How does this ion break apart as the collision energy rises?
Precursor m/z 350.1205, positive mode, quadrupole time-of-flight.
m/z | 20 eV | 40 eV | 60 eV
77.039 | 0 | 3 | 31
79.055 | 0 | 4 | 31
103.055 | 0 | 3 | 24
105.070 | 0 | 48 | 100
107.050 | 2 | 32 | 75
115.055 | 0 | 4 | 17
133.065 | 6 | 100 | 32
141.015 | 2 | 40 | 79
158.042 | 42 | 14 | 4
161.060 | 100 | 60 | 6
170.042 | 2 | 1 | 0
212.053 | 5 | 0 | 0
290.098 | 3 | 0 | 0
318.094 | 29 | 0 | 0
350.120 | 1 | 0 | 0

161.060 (C10H9O2+) rules the low-energy spectrum, and 105.070 (C8H9+) rules the high-energy one.
{"adduct": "[M+H]+", "fragments": "318.094 C17H14F2NO3+, 161.060 C10H9O2+, 158.042 C7H6F2NO+, 141.015 C7H3F2O+, 133.065 C9H9O+, 107.050 C7H7O+, 105.070 C8H9+, 103.055 C8H7+", "formula": "C18H17F2NO4", "smiles": "c1(CC(CNC(=O)c2c(F)cccc2F)C(=O)OC)ccc(O)cc1"}
